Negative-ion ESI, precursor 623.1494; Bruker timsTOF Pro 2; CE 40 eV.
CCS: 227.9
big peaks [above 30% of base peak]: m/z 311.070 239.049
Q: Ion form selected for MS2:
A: [2M-H]-
Q: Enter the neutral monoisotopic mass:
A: 312.0780
Q: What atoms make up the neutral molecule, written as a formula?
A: C13H16N2O5S
Q: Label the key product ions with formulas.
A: 239.049 C10H11N2O3S-
Q: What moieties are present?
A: carboxylic acid, lactam, sulfonamide, benzene ring
Q: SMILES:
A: O=C1CCCc2cc(S(=O)(=O)NCCC(=O)O)ccc2N1
